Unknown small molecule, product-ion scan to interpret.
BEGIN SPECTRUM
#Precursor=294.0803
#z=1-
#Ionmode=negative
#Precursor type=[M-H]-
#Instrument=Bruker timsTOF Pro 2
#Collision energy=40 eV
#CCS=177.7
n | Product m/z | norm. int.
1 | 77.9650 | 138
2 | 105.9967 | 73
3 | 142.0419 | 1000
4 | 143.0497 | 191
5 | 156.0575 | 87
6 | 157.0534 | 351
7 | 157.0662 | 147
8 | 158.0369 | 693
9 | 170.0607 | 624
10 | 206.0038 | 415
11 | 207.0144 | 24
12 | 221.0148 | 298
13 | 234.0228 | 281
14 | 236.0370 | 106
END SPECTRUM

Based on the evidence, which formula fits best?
C14H17NO4S
Which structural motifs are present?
alcohol, methoxy, sulfonamide, benzene ring
Elucidated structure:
COc1ccc(S(=O)(=O)NCCCO)c2ccccc12
